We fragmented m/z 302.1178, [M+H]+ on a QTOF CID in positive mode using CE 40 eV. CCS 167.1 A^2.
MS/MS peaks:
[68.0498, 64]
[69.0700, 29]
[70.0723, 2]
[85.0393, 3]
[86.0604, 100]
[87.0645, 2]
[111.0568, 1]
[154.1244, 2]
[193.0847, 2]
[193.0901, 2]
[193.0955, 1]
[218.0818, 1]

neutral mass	301.1096
precursor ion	C12H20N3O4S+
fragments	86.0604 C4H8NO+, 69.0700 C5H9+, 68.0498 C4H6N+
formula	C12H19N3O4S
rdbe	5
groups	alcohol, sulfonamide, pyrrolidine
smiles	Cc1noc(C2CC(O)CN2S(=O)(=O)CC2CCC2)n1
name	(3S,5R)-1-cyclobutylmethanesulfonyl-5-(3-methyl-1,2,4-oxadiazol-5-yl)pyrrolidin-3-ol
